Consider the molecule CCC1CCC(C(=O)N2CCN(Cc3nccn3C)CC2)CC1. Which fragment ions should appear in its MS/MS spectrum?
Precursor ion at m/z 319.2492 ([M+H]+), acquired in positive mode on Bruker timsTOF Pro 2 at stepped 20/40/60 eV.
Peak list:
69.0706 (5); 95.0610 (100); 99.0922 (17); 111.1172 (7); 181.1452 (23);
237.1968 (12); 319.2502 (68)
CCS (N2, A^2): 182.8
